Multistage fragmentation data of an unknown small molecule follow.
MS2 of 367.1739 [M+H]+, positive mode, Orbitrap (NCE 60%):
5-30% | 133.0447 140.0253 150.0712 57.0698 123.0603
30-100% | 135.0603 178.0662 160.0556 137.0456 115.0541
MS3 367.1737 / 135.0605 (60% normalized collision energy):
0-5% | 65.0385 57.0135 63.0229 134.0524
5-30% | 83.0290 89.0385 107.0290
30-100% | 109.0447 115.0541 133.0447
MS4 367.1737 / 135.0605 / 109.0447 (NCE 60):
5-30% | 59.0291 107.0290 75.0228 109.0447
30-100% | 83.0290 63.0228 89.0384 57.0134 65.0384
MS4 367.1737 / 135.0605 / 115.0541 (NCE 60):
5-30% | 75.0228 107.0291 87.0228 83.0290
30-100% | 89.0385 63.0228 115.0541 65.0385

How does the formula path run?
C18H22F3N4O+, minus C9H14F2N4O gives C9H8F+, minus C2H2 gives C7H6F+
C18H22F3N4O+, minus C9H14F2N4O gives C9H8F+, minus FH gives C9H7+
formula: C18H21F3N4O
smiles: CC(C)Cn1ncc(NC(=O)N2CCc3cc(F)ccc3C2)c1C(F)F
